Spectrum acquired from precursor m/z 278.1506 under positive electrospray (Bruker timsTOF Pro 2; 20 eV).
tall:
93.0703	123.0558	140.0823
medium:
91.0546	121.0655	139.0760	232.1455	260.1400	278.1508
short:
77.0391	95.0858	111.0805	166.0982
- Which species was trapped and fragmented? [M+H]+
- Monoisotopic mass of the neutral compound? 277.1426
- What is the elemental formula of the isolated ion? C14H20N3O3+
- What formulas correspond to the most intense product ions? 140.0823 C6H10N3O+, 123.0558 C6H7N2O+, 93.0703 C7H9+
- Label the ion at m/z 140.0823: C6H10N3O+
- Assign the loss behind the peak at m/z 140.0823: C8H10O2
- State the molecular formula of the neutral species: C14H19N3O3
- What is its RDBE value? 7
- What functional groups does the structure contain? carboxylic acid; amide; pyrazole
- Structure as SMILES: Cc1n[nH]c(C(=O)NC2CC3CC(C(=O)O)CC32)c1C
